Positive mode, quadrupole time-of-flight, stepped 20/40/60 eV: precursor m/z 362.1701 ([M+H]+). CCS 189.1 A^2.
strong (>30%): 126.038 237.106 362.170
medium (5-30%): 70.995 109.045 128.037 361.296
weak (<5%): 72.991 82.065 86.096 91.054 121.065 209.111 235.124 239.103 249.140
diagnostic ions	109.045 = fluorobenzyl; 91.054 = benzyl/tropylium
formula	C19H24FN3OS
groups	amide; tertiary amine; benzene ring; piperidine; thiazole; aryl fluoride
smiles	c1(CC)nc(CN2CCC(C(=O)NCc3ccc(F)cc3)CC2)cs1
